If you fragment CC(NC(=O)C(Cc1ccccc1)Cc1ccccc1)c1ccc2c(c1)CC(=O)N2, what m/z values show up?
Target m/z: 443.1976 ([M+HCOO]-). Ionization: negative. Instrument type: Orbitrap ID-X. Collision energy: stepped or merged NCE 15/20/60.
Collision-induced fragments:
41.9983:8
44.9978:13
91.0553:6
146.0613:21
157.0536:5
158.0609:100
238.1230:9
397.1916:80
